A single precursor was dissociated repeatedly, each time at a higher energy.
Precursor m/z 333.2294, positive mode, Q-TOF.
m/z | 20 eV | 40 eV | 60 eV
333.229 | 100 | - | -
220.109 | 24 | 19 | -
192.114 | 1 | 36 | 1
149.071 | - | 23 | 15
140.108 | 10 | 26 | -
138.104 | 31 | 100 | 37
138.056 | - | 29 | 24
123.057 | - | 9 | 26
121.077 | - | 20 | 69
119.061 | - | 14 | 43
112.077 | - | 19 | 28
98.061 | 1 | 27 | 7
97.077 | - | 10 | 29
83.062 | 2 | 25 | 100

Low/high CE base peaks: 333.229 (C18H29N4O2+) / 83.062 (C4H7N2+).
- Adduct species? [M+H]+
- Major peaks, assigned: 220.109 C11H14N3O2+; 192.114 C10H14N3O+; 149.071 C8H9N2O+; 140.108 C8H14NO+; 138.104 C7H12N3+; 138.056 C7H8NO2+; 121.077 C7H9N2+; 119.061 C7H7N2+
- Which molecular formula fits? C18H28N4O2
- Structure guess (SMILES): C1(CN(CCC)C(=O)C2CC(=O)N(CC)C2c2nccn2C)CC1
